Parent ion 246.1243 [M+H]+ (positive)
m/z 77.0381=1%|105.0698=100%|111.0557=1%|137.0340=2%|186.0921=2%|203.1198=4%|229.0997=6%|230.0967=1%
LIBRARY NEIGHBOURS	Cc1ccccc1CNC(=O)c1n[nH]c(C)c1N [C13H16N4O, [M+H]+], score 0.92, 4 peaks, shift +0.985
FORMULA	C13H15N3O2
FRAGMENTS	229.0997 C13H13N2O2+; 105.0698 C8H9+
RDBE	8
GROUPS	urea, benzene ring
SMILES	c1cc(CNC(=O)Nc2cc(C)on2)ccc1C
NAME	3-(5-methyl-1,2-oxazol-3-yl)-1-[(4-methylphenyl)methyl]urea
INSTRUMENT	Bruker timsTOF Pro 2
COLLISION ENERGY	20 eV
CCS	150.7
